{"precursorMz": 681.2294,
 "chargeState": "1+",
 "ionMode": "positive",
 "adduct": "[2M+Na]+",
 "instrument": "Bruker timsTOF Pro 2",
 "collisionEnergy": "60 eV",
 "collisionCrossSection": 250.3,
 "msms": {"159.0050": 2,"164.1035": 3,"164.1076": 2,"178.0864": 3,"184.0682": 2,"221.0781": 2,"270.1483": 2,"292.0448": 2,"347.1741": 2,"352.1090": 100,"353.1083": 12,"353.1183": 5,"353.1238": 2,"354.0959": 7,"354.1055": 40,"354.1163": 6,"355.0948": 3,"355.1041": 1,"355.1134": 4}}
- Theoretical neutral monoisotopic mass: 329.1194
- What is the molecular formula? C16H21ClFNO3
- Can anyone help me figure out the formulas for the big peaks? 164.1035 C8H15NNaO+
- Suggested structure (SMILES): CCOCC1CCCCN1C(=O)COc1ccc(F)c(Cl)c1
